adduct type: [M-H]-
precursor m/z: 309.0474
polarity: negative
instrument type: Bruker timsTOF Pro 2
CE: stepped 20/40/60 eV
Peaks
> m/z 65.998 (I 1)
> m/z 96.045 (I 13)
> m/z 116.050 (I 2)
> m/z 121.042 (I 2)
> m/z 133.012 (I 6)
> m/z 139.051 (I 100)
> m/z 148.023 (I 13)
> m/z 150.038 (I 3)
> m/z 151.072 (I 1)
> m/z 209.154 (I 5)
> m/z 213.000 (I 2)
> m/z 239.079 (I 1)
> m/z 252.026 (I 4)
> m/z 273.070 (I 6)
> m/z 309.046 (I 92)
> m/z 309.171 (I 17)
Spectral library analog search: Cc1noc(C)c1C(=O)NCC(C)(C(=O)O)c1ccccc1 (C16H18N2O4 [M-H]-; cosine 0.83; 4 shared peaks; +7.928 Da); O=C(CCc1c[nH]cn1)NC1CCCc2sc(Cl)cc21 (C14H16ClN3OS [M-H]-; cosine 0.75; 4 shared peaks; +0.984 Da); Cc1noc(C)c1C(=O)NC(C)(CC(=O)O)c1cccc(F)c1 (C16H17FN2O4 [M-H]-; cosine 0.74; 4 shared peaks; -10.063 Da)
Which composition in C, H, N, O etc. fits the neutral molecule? C14H15ClN2O2S
Sum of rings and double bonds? 8
Translate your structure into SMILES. s1c(Cl)cc2c1CCCC2NC(=O)c1c(C)noc1C
